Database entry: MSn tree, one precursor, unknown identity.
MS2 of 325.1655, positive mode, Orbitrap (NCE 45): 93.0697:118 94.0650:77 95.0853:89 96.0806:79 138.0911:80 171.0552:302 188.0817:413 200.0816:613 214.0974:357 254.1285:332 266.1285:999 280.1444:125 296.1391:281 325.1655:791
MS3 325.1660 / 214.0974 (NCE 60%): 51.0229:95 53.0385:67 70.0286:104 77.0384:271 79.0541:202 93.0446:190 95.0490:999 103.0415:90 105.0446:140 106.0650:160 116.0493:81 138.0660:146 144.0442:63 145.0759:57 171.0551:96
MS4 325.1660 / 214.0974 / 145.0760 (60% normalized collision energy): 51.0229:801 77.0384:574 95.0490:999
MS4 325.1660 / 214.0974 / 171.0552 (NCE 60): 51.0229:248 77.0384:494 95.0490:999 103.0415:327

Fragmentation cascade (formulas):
C18H21N4O2+, minus C6H9NO gives C12H12N3O+, minus C3H3NO gives C9H9N2+
C18H21N4O2+, minus C6H9NO gives C12H12N3O+, minus C2H5N gives C10H7N2O+
1. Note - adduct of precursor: [M+H]+
2. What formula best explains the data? C18H20N4O2
3. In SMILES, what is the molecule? N1CC2(CCCN(c3nccc(Oc4ccccc4)n3)C2)CC1=O
